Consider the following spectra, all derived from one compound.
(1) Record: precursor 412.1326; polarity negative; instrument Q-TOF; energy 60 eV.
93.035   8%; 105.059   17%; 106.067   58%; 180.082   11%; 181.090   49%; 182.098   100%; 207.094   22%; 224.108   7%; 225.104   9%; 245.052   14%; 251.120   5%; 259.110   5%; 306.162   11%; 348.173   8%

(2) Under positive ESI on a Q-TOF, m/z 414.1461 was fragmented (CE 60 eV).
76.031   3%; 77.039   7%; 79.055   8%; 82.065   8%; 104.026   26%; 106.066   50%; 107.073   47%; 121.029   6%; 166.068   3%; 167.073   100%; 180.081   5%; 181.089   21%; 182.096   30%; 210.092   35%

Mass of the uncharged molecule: 413.1399 from 412.1326 as [M-H]-, 413.1388 from 414.1461 as [M+H]+.
Formula: C21H23N3O4S
Fragments: from the [M+H]+ precursor, 210.092 C14H12NO+; 107.073 C7H9N+; 106.066 C7H8N+; 82.065 C5H8N+; 79.055 C6H7+
Smiles: Cc1ccc(NS(=O)(=O)c2ccc(C(=O)N3C4CCC3CC(=O)NC4)cc2)cc1
